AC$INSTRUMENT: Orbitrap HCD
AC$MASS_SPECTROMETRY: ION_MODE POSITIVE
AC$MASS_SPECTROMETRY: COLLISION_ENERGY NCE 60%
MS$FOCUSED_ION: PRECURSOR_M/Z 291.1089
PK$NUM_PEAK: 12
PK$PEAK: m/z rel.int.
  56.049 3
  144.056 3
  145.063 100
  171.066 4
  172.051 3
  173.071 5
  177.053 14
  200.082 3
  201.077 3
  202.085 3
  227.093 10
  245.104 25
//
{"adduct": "[M+H]+", "neutral_mass": "290.1015", "precursor_ion": "C13H15N4O4+", "fragments": "245.104 C12H13N4O2+, 227.093 C12H11N4O+, 202.085 C10H10N4O+, 201.077 C10H9N4O+, 173.071 C10H9N2O+, 171.066 C9H7N4+, 145.063 C8H7N3+, 56.049 C3H6N+", "neutral_losses": "CH2O2 (formic acid (or H2O + CO)) to 245.104", "formula": "C13H14N4O4", "rdbe": "9", "groups": "carboxylic acid, amide, alcohol, pyridine, imidazole", "smiles": "CC(O)(CNC(=O)c1ccc(-n2ccnc2)nc1)C(=O)O"}
